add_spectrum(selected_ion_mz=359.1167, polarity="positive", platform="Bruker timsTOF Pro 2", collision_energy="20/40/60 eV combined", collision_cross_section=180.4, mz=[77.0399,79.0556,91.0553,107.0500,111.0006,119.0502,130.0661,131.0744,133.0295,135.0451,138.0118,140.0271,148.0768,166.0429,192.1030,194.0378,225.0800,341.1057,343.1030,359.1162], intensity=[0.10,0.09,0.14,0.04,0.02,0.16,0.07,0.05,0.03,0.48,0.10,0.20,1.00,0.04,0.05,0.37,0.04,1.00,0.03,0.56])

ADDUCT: [M+H]+
FORMULA: C19H19ClN2O3
SMILES: CN(Cc1ccccc1C(=O)O)C1CCN(c2ccccc2Cl)C1=O
